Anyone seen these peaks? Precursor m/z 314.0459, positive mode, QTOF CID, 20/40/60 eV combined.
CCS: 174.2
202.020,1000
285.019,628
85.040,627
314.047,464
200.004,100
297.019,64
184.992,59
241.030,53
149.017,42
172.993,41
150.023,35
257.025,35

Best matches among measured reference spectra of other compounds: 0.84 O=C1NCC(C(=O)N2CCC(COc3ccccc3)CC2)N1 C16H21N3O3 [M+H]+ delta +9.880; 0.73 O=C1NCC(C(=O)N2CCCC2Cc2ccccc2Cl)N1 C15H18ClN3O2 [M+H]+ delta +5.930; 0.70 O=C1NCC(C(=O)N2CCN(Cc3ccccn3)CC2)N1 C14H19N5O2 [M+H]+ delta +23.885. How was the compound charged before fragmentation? [M+H]+. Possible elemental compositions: C12H4F5N5 (-0.2 ppm), C13H13Cl2N3O2 (+0.5 ppm), C10H17FNO3PS2 (+4.7 ppm), C14H8ClN5O2 (+6.3 ppm); 72 CHNOPSFCl formulas within 10 ppm. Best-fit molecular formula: C13H13Cl2N3O2. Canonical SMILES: O=C1NCC(C(=O)N2CCc3c(ccc(Cl)c3Cl)C2)N1.
